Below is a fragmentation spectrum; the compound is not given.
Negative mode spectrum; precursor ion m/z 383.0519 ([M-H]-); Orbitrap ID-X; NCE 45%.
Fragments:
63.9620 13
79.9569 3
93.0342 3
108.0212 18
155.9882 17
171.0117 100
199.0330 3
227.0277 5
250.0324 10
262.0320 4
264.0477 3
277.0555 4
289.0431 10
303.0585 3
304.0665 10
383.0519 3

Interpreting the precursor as [M-H]- gives M = 383.0519 + 1.0073, i.e. 384.0592 Da.
Searched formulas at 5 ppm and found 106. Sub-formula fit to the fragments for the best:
C8H16ClF3N6O4S -0.7 ppm, 100%
C17H18FO5PS -1.3 ppm, 88%
C18H18ClFO4S -1.7 ppm, 90%
C19H16N2O3S2 -2.8 ppm, 100%
Result: C19H16N2O3S2 (-2.8 ppm, RDBE 13). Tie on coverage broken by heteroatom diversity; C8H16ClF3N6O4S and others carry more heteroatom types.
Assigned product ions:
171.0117 C7H7O3S-, loss of C12H8N2S
155.9882 C6H4O3S-, loss of C13H11N2S
63.9620 O2S-, loss of C19H15N2OS
For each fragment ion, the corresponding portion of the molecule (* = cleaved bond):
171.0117 *S(=O)(=O)c1ccc(OC)cc1
155.9882 *Oc1ccc(S(*)(=O)=O)cc1
Pretty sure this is COc1ccc(S(=O)(=O)Nc2cc(-c3csc(C#N)c3)ccc2C)cc1 - formula checks out as C19H16N2O3S2.
